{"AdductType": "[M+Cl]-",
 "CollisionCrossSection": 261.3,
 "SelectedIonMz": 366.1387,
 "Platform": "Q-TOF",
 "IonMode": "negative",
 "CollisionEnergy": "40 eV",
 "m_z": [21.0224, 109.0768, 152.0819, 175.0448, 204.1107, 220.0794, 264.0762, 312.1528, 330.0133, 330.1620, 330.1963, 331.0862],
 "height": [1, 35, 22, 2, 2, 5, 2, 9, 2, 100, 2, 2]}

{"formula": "C18H22FN3O2", "neutral_losses": "ClH (hydrogen chloride) to 330.1620", "rdbe": "9", "smiles": "C1CC(NC(=O)c2cc(C(C)C)[nH]n2)(c2cccc(F)c2)CCO1"}
